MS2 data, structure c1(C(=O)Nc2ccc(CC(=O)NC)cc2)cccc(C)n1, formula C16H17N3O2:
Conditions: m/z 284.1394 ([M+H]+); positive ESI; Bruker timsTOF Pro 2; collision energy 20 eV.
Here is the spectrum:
LESS ABUNDANT [5-30%]:
253.098 [C15H13N2O2+]; 225.103 [C14H13N2O+]
ABUNDANT [30-100%]:
266.130 [C16H16N3O+]; 106.066 [C7H8N+]; 284.140 [C16H18N3O2+]; 92.050 [C6H6N+]; 120.045 [C7H6NO+]
